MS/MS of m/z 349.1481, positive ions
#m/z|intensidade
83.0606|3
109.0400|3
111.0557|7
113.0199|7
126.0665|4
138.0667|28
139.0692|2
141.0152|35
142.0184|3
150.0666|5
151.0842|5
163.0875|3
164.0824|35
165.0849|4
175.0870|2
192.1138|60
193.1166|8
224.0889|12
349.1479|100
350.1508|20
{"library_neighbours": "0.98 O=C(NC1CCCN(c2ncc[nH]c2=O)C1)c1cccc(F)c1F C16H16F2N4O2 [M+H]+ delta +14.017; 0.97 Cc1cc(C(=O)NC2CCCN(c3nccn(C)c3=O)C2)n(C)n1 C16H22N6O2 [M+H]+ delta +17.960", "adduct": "[M+H]+", "formula": "C17H18F2N4O2", "fragments": "224.0889 C12H12F2NO+, 141.0152 C7H3F2O+, 138.0667 C6H8N3O+, 113.0199 C6H3F2+, 111.0557 C5H7N2O+", "smiles": "Cn1ccnc(N2CCCC(NC(=O)c3cccc(F)c3F)C2)c1=O", "instrument": "Bruker timsTOF Pro 2", "collision_energy": "20/40/60 eV combined", "ccs": "176.7"}
